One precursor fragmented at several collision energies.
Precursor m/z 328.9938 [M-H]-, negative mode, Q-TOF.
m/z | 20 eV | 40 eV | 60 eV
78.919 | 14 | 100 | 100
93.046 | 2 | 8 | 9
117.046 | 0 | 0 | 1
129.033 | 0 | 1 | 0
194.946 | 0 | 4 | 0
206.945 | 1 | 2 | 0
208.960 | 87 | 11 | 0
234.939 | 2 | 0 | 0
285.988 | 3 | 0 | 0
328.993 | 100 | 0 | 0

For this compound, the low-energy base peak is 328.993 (C15H10BrN2O2-) and the high-energy base peak is 78.919 (Br-).
{"fragments": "208.960 C9H6BrO-; 78.919 Br-", "formula": "C15H11BrN2O2", "smiles": "O=C(Nc1ccncc1)C1=Cc2cc(Br)ccc2OC1", "name": "6-bromo-N-(pyridin-4-yl)-2H-chromene-3-carboxamide"}
